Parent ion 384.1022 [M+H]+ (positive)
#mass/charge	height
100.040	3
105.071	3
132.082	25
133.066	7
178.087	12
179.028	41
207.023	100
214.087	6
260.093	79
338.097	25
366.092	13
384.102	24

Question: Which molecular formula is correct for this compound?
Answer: C19H17N3O4S
Question: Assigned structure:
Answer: O=C(O)C1Cc2ccccc2CN1C(=O)CCc1nc(-c2ccsc2)no1
Question: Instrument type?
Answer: Bruker timsTOF Pro 2
Question: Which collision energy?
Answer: 20 eV
Question: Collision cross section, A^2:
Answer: 188.5
